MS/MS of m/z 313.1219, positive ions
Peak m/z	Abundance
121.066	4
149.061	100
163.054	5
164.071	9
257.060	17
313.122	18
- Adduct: [M+H]+
- Best-fit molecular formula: C14H20N2O4S
- MS2 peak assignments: 257.060 C10H13N2O4S+; 164.071 C9H10NO2+; 149.061 C9H9O2+; 121.066 C8H9O+
- Which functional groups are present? ester, methoxy, sulfonamide, benzene ring, pyrrolidine
- Give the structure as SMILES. COC(=O)c1ccc(CNS(=O)(=O)N2CCCC2C)cc1
- Instrument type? Bruker timsTOF Pro 2
- CE: 20 eV
- Collision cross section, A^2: 165.1
